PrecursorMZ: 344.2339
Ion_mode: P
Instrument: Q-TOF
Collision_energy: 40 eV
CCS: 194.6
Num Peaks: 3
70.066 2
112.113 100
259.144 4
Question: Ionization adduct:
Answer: [M+H]+
Question: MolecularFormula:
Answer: C20H29N3O2
Question: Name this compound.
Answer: N-cyclopentyl-2-[2-(4-methylpiperidin-1-yl)acetamido]benzamide
Question: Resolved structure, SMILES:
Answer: CC1CCN(CC(=O)Nc2ccccc2C(=O)NC2CCCC2)CC1
